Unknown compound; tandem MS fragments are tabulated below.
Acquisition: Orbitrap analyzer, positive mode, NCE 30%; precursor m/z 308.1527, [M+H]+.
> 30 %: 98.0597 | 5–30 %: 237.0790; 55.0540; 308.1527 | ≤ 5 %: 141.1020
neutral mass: 307.1451
fragments: 237.0790 C12H14ClN2O+; 98.0597 C5H8NO+; 55.0540 C4H7+
neutral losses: C4H9N (pyrrolidine) to 237.0790
formula: C16H22ClN3O
smiles: c1cc(Cl)cc(N2CCN(C(=O)N3CCCC3)CC2)c1C
